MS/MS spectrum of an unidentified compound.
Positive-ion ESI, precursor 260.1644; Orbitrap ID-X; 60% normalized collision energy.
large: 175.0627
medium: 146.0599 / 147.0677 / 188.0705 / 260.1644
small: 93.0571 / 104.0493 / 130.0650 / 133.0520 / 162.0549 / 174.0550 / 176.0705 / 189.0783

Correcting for [M+H]+, the parent compound comes out at 260.1644 - 1.0073 = 259.1571 Da.
Searched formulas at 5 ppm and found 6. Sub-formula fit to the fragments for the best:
C16H21NO2 -0.4 ppm, 100%
C6H19F2N7O2 +1.1 ppm, 1%
C11H22ClN5 +2.9 ppm, 1%
C9H21N7S -3.1 ppm, 1%
Chosen: C16H21NO2. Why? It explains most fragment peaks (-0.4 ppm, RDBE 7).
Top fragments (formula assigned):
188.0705 C11H10NO2+, loss of C5H12
175.0627 C10H9NO2+, loss of C6H13
147.0677 C9H9NO+, loss of C7H13O
146.0599 C9H8NO+, loss of C7H14O
Candidate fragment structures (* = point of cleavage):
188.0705 *CCc1[nH]c2ccccc2c(=O)c1O
175.0627 *Cc1[nH]c2ccccc2c(=O)c1O
146.0599 *c1[nH]c2ccccc2c(=O)c1*
State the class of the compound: Organoheterocyclic compounds / Quinolines and derivatives
Verdict: 2-HEPTYL-3-HYDROXY-4-QUINOLONE, formula C16H21NO2, SMILES CCCCCCCc1[nH]c2ccccc2c(=O)c1O.
